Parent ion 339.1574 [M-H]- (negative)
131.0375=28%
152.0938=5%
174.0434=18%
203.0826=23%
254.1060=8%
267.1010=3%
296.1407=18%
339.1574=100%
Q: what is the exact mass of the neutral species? 340.1648. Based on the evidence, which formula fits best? C17H20N6O2. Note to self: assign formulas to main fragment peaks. 203.0826 C11H11N2O2-; 152.0938 C6H10N5-. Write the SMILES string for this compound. CCOc1ccc2cc(C(=O)N3CCCC(c4nnn[nH]4)C3)[nH]c2c1. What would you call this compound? 6-ethoxy-2-[3-(1H-1,2,3,4-tetrazol-5-yl)piperidine-1-carbonyl]-1H-indole. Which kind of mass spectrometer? Bruker timsTOF Pro 2. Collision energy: 20/40/60 eV combined. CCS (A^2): 185.9.
